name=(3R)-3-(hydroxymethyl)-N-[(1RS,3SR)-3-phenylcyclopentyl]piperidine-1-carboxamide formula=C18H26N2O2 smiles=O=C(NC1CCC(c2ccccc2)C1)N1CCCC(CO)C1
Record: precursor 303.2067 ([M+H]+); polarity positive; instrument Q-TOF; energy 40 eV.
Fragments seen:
peak_mz = 70.065 79.055 81.070 88.039 91.055 98.097 116.107 145.102
int = 59 23 54 23 166 493 1000 21
annotation = [C4H8N+] [C6H7+] [C6H9+] - [C7H7+] [C6H12N+] [C6H14NO+] [C11H13+]
